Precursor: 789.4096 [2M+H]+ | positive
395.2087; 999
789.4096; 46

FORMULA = C22H26N4O3
FRAGMENTS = 395.2087 C22H27N4O3+
INSTRUMENT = Bruker timsTOF Pro 2
COLLISION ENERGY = 20 eV
CCS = 288.1
